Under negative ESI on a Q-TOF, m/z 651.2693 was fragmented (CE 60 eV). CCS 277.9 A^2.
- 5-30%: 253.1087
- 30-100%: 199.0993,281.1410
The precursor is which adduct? [2M-H]-. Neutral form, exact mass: 326.1379. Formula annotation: C17H18N4O3. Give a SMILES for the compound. c1c(NC(=O)C2(C(=O)O)CCC2)cccc1-c1nc(C2CC2)n[nH]1.
